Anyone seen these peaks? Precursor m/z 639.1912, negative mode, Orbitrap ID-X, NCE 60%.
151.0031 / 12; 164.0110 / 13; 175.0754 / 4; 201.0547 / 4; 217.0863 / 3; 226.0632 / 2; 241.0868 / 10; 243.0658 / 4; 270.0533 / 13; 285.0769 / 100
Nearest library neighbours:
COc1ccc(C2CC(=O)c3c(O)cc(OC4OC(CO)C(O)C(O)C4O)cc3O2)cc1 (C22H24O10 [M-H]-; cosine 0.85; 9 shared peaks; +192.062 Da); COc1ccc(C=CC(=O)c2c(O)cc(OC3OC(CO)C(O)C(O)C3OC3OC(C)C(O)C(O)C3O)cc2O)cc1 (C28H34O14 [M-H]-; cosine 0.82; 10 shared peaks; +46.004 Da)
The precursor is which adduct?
[M+HCOO]-
MONOISOTOPIC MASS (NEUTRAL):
594.1949
Identify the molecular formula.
C28H34O14
Formula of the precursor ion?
C29H35O16-
Give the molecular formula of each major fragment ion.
285.0769 C16H13O5-, 270.0533 C15H10O5-, 241.0868 C15H13O3-, 164.0110 C8H4O4-, 151.0031 C7H3O4-
Which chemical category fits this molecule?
Flavonoids
Predicted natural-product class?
Shikimates and Phenylpropanoids > Flavonoids > Flavanones
Structure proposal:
COc1ccc(C2CC(=O)c3c(O)cc(OC4OC(CO)C(O)C(O)C4OC4OC(C)C(O)C(O)C4O)cc3O2)cc1
Compound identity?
Poncirin
